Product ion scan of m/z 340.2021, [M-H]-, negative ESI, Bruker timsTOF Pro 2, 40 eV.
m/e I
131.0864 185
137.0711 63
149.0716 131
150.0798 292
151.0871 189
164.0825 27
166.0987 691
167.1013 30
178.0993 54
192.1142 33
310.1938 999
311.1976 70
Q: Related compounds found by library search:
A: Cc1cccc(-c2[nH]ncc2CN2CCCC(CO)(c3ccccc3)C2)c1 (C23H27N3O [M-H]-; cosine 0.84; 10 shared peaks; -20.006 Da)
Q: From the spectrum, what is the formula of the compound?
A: C20H27N3O2
Q: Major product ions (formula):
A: 310.1938 C19H24N3O-, 178.0993 C9H12N3O-, 166.0987 C8H12N3O-, 151.0871 C8H11N2O-, 150.0798 C8H10N2O-, 149.0716 C8H9N2O-, 137.0711 C7H9N2O-, 131.0864 C10H11-
Q: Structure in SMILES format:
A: CN(C)C(=O)c1ccc(CN2CCCC(CO)(c3ccccc3)C2)[nH]1
